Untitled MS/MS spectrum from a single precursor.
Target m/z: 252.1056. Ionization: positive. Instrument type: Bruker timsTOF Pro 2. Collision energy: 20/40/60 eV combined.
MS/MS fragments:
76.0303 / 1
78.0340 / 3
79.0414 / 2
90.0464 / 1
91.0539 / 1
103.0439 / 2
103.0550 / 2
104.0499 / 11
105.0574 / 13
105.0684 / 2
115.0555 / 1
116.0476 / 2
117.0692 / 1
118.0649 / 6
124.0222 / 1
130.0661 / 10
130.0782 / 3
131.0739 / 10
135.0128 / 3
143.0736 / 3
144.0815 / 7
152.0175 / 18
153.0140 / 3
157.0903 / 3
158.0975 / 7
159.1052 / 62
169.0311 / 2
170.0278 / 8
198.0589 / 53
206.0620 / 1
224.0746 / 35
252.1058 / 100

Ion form [M+H-NH3]+; neutral M computed as 252.1056 + 16.0193 = 268.1249.
How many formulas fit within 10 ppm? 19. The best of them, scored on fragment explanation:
C11H14F2N6 +0.3 ppm, 95%
C13H20N2O2S +1.2 ppm, 96%
C8H15F3N6O -4.0 ppm, 68%
C10H18F2N2O4 +5.3 ppm, 72%
C13H17FN2O3 +9.5 ppm, 57%
The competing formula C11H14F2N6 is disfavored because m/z 206.0620, explained by C13H20N2O2S as C11H12NOS+, is not a subformula ion of it.
Note: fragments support C13H20N2O2S best. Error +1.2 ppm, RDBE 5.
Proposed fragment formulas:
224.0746 C11H14NO2S+, loss of ethylene (C2H4)
198.0589 C9H12NO2S+, loss of C4H6
170.0278 C7H8NO2S+, loss of C6H10
159.1052 C11H13N+, loss of C2H5O2S
152.0175 C7H6NOS+, loss of C6H12O
131.0739 C9H9N+, loss of C4H9O2S
130.0661 C9H8N+, loss of C4H10O2S
105.0574 C7H7N+, loss of C6H11O2S
104.0499 C7H6N+, loss of C6H12O2S
Each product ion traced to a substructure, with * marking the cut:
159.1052 *c1ccc(N2CCC(*)CC2)cc1
It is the C13H20N2O2S compound drawn as CCS(=O)(=O)c1ccc(N2CCC(N)CC2)cc1.
